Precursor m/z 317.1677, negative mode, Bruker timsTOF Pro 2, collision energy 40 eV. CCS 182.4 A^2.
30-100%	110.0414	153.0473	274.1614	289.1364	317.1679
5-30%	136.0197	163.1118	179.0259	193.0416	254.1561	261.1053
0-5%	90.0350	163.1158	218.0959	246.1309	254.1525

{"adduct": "[M-H]-", "formula": "C18H23FN2O2", "precursor_ion": "C18H22FN2O2-", "fragments": "274.1614 C17H21FNO-; 153.0473 C7H6FN2O-; 110.0414 C6H5FN-", "groups": "amide, benzene ring, aryl fluoride", "smiles": "NC(=O)c1cc(NC(=O)CC(C2CCC2)C2CCC2)ccc1F"}
